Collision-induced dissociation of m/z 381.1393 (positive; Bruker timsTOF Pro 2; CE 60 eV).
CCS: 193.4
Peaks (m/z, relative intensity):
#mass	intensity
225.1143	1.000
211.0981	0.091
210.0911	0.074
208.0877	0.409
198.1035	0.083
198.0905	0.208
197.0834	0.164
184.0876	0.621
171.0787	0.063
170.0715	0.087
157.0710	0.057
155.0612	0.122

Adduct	[M+H]+
Precursor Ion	C20H21N4O2S+
Formula	C20H20N4O2S
Smiles	c1cccc(CS(=O)(=O)CCNc2nc3cc(C)nn3c3ccccc23)c1
